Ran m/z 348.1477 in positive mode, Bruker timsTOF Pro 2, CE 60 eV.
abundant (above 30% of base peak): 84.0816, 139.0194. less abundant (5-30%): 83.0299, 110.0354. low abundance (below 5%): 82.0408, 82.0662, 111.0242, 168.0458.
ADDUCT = [M+H]+
FORMULA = C16H18FN5O3
PRECURSOR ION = C16H19FN5O3+
FRAGMENTS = 139.0194 C7H4FO2+, 111.0242 C6H4FO+, 110.0354 C4H4N3O+, 84.0816 C5H10N+, 83.0299 C5H4F+
RDBE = 10
SMILES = NC(=O)c1ncn(C2CCN(C(=O)c3c(O)cccc3F)CC2)c1N
